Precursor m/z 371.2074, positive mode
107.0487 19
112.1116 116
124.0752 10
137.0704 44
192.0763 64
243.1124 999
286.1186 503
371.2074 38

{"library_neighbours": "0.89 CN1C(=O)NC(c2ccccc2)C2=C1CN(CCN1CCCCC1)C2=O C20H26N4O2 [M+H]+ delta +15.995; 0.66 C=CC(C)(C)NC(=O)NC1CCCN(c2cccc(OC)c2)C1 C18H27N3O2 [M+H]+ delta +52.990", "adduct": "[M+H]+", "candidate_formulas": "C10H24F2N10O3 (+0.1 ppm), C12H30N6O5S (+0.8 ppm), C20H26N4O3 (-1.0 ppm), C17H27FN4O4 (-4.1 ppm), C13H31FN6OS2 (+4.4 ppm); 27 CHNOPSFCl formulas within 5 ppm", "formula": "C20H26N4O3", "groups": "lactam, phenol, tertiary amine, urea, benzene ring, piperidine", "smiles": "CN1C(=O)NC(c2ccc(O)cc2)C2=C1CN(CCN1CCCCC1)C2=O", "instrument": "Orbitrap ID-X", "collision_energy": "45% (normalized)"}
